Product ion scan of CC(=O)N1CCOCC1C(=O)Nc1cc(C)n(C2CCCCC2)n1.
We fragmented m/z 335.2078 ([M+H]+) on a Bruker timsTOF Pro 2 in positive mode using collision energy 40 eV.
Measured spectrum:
DOMINANT: 86.0606	128.0717 | INTERMEDIATE: 180.1504	204.1507 | MINOR: 98.0722	122.0718	156.0665	164.1192	317.1987
Collision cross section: 185.5
